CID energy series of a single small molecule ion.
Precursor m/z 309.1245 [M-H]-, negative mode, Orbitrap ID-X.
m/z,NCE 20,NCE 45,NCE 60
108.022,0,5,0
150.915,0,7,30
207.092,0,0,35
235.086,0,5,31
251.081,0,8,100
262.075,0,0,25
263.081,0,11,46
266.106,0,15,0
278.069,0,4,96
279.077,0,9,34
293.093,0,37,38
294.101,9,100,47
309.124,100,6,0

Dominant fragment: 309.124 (C18H17N2O3-) at low energy, 251.081 (C15H11N2O2-) at high energy.
fragments: 294.101 C17H14N2O3-; 293.093 C17H13N2O3-; 279.077 C16H11N2O3-; 278.069 C16H10N2O3-; 266.106 C16H14N2O2-; 263.081 C16H11N2O2-; 262.075 C16H10N2O2-; 251.081 C15H11N2O2-
formula: C18H18N2O3
smiles: Cc1[nH]nc(-c2ccc(OC)cc2O)c1-c1ccccc1OC
